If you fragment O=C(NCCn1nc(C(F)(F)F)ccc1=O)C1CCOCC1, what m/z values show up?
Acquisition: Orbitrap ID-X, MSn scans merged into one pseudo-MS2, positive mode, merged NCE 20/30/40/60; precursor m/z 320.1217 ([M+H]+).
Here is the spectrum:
{43.018, 105} = C2H3O+; {55.054, 52} = C4H7+; {57.070, 200} = C4H9+; {67.054, 269} = C5H7+; {68.995, 62} = CF3+; {69.013, 112}; {85.065, 561} = C5H9O+; {97.008, 125}; {112.076, 64} = C6H10NO+; {113.060, 90} = C6H9O2+; {145.021, 118} = C5H3F2N2O+; {156.102, 553} = C8H14NO2+; {165.027, 379} = C5H4F3N2O+; {191.043, 1000} = C7H6F3N2O+; {208.069, 328} = C7H9F3N3O+; {320.122, 622} = C13H17F3N3O3+.
